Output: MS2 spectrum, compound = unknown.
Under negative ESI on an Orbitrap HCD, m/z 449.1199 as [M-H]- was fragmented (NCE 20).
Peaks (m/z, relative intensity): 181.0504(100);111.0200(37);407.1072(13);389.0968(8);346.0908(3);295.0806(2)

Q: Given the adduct [M-H]-, what is the neutral mass? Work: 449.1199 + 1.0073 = 450.1272 Da.
Tolerance 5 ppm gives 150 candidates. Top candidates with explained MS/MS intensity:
C20H22N2O10 -0.6 ppm, 100%
C16H18F4N6O5 -0.7 ppm, 100%
C15H23ClN6O8 +1.3 ppm, 100%
Tied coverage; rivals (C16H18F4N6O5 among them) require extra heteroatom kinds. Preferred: C20H22N2O10, -0.6 ppm, RDBE 11.
Peak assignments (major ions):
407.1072 C18H19N2O9-, loss of ketene (C2H2O)
389.0968 C18H17N2O8-, loss of acetic acid (C2H4O2)
181.0504 C9H9O4-, loss of C11H12N2O6
111.0200 C4H3N2O2-, loss of C16H18O8
Thus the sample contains kipukasin B (C20H22N2O10), drawn as COc1cc(O)cc(C)c1C(=O)OC1C(CO)OC(n2ccc(=O)[nH]c2=O)C1OC(C)=O.
Natural-product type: Carbohydrates; Nucleosides
